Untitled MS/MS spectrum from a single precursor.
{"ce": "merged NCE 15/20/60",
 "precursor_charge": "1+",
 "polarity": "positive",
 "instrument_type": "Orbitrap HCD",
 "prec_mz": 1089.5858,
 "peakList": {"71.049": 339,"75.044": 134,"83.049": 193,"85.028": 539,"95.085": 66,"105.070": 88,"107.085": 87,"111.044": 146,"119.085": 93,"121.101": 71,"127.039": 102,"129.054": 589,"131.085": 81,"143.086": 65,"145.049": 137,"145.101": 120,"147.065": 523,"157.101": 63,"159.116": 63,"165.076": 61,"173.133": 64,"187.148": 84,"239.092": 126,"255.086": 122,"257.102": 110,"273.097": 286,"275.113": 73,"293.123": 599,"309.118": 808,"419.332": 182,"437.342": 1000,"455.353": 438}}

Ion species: [M+H]+. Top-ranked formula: C54H88O22. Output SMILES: CC1OC(OC2C(CO)OC(OC3C(O)C(CO)OC(OC4CCC5(C)C(CCC6(C)C5C=CC57OCC8(CCC(C)(C)CC85)C(O)CC67C)C4(C)CO)C3OC3OC(C)C(O)C(O)C3O)C(O)C2O)C(O)C(O)C1O.
